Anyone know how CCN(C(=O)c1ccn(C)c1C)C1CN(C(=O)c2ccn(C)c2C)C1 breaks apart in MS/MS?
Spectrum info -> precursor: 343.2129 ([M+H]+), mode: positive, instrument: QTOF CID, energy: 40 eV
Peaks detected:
{122.0606, 1.00} [C7H8NO+] {121.0764, 0.08} [C7H9N2+] {223.1447, 0.08} {96.0811, 0.03} [C6H10N+] {149.1081, 0.03} [C9H13N2+]
